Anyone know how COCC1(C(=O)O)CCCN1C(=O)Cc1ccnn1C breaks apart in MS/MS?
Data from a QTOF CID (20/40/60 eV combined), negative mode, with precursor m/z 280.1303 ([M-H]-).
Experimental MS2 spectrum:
158.082 100
121.041 21
204.114 7
93.046 5
82.066 4
280.131 3
CCS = 246.6
